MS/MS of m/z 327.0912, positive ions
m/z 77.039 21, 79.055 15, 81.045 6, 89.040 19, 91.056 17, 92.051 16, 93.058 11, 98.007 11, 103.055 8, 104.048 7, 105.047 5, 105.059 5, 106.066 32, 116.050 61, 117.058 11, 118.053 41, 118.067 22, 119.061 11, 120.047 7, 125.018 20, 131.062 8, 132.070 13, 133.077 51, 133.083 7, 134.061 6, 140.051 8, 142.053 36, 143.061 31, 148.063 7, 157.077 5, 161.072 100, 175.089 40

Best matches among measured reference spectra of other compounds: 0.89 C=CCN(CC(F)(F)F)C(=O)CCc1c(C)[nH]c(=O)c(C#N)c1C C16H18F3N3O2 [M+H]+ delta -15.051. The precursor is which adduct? [M+H]+. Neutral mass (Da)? 326.0837. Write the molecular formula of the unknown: C16H14N4O2S. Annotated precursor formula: C16H15N4O2S+. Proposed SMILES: Cc1[nH]c(=O)c(C#N)c(C)c1CCc1nc(-c2ccsc2)no1. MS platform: Bruker timsTOF Pro 2. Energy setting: 60 eV. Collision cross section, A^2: 173.6.
